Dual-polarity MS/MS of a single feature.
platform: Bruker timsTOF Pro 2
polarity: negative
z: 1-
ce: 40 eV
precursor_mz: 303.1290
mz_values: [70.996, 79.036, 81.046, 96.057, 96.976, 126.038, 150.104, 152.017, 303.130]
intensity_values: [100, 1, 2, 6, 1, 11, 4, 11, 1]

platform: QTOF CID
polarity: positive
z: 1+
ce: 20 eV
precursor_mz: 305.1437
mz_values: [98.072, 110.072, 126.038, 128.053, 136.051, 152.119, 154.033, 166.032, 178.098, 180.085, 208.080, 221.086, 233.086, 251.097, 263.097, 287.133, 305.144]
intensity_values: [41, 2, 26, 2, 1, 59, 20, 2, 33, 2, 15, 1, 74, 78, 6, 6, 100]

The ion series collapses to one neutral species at 304.1363 from 303.1290 as [M-H]-, 304.1364 from 305.1437 as [M+H]+.
Q: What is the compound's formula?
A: C15H20N4OS
Q: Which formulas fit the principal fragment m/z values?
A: from the [M-H]- precursor, 152.017 C7H6NOS-; 150.104 C8H12N3-; 126.038 C6H8NS-; 96.057 C4H6N3-
Q: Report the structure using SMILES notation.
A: CCc1nc(CC(=O)Nc2c(C)cnn2CC2CC2)cs1
